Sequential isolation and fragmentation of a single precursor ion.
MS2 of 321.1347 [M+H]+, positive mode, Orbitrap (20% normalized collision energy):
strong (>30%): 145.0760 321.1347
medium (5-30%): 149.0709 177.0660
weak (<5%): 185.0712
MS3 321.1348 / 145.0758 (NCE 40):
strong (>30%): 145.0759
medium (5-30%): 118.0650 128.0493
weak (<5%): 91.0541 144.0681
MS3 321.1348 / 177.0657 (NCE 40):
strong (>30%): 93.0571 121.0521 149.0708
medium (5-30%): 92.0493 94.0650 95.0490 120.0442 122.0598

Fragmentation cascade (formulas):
C18H17N4O2+, minus C9H8N2O2 gives C9H9N2+
C18H17N4O2+, minus C9H8N2 gives C9H9N2O2+
Formula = C18H16N4O2
Smiles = c12cccnc1cccc2NC(=O)Cn1nc(C2CC2)ccc1=O
